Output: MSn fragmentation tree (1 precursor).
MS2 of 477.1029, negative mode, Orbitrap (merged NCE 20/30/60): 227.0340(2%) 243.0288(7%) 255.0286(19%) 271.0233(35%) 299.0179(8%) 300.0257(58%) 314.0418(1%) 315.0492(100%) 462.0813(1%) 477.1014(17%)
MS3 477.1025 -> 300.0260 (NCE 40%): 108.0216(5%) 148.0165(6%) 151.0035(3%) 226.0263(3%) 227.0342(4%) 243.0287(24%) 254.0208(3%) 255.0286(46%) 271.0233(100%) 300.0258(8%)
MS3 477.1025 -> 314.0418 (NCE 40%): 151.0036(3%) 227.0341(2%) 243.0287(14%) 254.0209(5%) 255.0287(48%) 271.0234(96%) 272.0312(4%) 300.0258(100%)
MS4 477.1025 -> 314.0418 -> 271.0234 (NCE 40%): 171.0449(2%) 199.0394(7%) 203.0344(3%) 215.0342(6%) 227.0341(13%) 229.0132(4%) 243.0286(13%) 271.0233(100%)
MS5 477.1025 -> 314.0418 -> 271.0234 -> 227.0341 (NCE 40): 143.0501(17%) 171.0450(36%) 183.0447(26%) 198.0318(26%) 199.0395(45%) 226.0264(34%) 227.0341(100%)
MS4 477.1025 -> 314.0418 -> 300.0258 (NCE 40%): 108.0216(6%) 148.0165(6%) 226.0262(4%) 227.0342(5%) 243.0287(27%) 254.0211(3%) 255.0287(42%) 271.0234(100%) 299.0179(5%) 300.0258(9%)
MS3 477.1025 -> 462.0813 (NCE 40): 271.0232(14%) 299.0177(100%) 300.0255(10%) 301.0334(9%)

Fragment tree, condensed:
C22H21O12- -(C7H13O5)-> C15H8O7-
C22H21O12- -(C6H11O5)-> C16H10O7- -(C2H3O)-> C14H7O6- -(CO2)-> C13H7O4-
C22H21O12- -(C6H11O5)-> C16H10O7- -(CH2)-> C15H8O7-
C22H21O12- -(CH3)-> C21H18O12-
ADDUCT: [M-H]-
FORMULA: C22H22O12
SMILES: COc1c(-c2ccc(O)c(OC3OC(CO)C(O)C(O)C3O)c2)oc2cc(O)cc(O)c2c1=O
